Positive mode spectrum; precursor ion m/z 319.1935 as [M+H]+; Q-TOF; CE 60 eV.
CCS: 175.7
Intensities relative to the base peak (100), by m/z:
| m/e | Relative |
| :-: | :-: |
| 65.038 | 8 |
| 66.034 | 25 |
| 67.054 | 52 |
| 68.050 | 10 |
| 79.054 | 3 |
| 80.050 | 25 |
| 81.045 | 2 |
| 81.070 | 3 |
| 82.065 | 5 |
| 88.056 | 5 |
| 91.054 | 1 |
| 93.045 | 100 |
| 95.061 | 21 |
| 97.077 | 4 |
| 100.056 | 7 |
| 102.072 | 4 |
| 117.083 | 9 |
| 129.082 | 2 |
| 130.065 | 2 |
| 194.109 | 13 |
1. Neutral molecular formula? C17H23FN4O
2. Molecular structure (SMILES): O=C(CC1C=CCC1)NCC1CC(F)CN1Cc1cncnc1
3. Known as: 2-(cyclopent-2-en-1-yl)-N-{[(2S,4S)-4-fluoro-1-[(pyrimidin-5-yl)methyl]pyrrolidin-2-yl]methyl}acetamide
